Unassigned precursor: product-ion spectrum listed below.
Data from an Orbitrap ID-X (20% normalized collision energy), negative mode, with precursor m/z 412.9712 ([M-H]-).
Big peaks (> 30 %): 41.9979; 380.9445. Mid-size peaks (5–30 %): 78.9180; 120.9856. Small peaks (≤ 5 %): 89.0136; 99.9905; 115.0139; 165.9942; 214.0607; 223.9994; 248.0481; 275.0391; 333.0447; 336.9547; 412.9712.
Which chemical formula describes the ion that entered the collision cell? C14H11BrFN4O3S-. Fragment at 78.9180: Br-. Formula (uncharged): C14H12BrFN4O3S. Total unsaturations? 10. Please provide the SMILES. COC(=O)NNC(=O)c1nc(SCc2ccc(F)cc2)ncc1Br.
